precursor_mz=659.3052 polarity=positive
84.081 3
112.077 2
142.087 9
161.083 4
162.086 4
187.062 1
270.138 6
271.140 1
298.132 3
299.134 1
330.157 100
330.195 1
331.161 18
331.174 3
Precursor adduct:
[2M+H]+
Write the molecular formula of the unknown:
C16H19N5O3
Assign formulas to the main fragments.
330.157 C16H20N5O3+; 161.083 C8H9N4+; 142.087 C7H12NO2+; 84.081 C5H10N+
What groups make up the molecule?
amide; methoxy; carbamate; benzene ring; piperidine
What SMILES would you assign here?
COC(=O)N1CCCC(C(=O)Nc2cccc(-n3cnnc3)c2)C1
Name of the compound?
methyl 3-{[3-(4H-1,2,4-triazol-4-yl)phenyl]carbamoyl}piperidine-1-carboxylate
MS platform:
Bruker timsTOF Pro 2
Energy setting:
20/40/60 eV combined
Collision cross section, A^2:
285.0
